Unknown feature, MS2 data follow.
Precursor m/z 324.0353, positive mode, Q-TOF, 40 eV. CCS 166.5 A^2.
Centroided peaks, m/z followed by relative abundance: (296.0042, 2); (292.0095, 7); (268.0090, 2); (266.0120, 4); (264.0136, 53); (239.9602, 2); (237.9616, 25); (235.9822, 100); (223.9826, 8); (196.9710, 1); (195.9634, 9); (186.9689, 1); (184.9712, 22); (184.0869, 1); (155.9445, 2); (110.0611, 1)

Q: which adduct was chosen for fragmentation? [M+H]+. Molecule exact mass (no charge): 323.0269. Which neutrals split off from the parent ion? C4H8O2 (C4H8O2) to 235.9822. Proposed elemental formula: C13H14BrN3O2. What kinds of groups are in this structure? amide; methoxy; pyridine; imidazole; aryl bromide. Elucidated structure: COC1(C(=O)Nc2cnc3c(Br)cccn23)CCC1.
